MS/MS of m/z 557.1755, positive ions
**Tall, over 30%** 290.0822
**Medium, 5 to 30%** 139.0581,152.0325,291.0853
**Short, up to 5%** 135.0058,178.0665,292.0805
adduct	[2M+Na]+
formula	C13H17NO3S
groups	carboxylic acid; amide; thiophene
name	2-{[1-(2,5-dimethylthiophen-3-yl)ethyl]carbamoyl}cyclopropane-1-carboxylic acid
smiles	Cc1cc(C(C)NC(=O)C2CC2C(=O)O)c(C)s1
instrument	Bruker timsTOF Pro 2
collision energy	stepped 20/40/60 eV
ccs	220.9
